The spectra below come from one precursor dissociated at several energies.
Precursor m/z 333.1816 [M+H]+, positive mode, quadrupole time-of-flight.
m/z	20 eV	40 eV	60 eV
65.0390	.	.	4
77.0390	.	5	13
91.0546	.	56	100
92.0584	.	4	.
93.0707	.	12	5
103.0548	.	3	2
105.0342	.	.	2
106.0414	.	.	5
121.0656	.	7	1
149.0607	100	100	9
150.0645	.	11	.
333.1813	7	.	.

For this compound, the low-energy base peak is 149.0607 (C9H9O2+) and the high-energy base peak is 91.0546 (C7H7+).
Neutral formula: C18H24N2O4. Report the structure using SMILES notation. COc1cccc(C(=O)NC2CCC(=O)NC2C2CCCO2)c1C.
